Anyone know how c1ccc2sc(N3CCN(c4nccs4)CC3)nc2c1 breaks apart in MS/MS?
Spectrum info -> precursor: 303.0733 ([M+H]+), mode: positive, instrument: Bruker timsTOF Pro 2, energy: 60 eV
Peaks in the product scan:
{"msms": {"86.007": [0.06, "C3H4NS+"],"96.004": 0.05,"100.022": 0.13,"101.018": [0.06, "C3H5N2S+"],"105.045": 0.09,"106.067": 0.07,"109.011": 1.00,"111.002": [0.16, "C4H3N2S+"],"117.058": 0.21,"126.037": [0.06, "C6H8NS+"],"127.033": [0.41, "C5H7N2S+"],"134.006": [0.08, "C7H4NS+"],"135.014": [0.06, "C7H5NS+"],"136.022": [0.35, "C7H6NS+"],"138.029": 0.05,"150.026": [0.06, "C7H6N2S+"],"150.037": 0.38,"150.044": 0.07,"153.050": 0.05,"177.049": [0.31, "C9H9N2S+"]}}
CCS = 237.4
